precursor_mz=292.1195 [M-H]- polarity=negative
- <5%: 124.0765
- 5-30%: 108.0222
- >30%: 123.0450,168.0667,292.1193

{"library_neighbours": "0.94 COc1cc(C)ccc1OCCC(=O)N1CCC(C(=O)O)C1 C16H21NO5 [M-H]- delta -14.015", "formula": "C15H19NO5", "fragments": "168.0667 C8H10NO3-, 123.0450 C7H7O2-, 108.0222 C6H4O2-", "smiles": "C(=O)(NCC(C)Oc1cccc(OC)c1)C1CC1C(=O)O", "instrument": "Bruker timsTOF Pro 2", "collision_energy": "20 eV", "ccs": "170.6"}
